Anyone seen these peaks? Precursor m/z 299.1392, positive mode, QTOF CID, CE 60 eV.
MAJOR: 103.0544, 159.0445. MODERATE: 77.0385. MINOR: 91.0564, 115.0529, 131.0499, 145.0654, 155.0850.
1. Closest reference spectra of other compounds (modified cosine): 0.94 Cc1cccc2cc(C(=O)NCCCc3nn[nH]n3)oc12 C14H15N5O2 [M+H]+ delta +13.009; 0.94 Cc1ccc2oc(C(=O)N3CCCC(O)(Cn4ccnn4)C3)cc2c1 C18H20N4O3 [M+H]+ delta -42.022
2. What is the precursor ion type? [M+H-CH3OH]+
3. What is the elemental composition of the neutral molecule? C18H22N2O4
4. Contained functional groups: amide, methoxy, benzene ring, pyrrolidine, furan
5. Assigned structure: CNC(=O)C1(COC)CCCN1C(=O)c1cc2cccc(C)c2o1
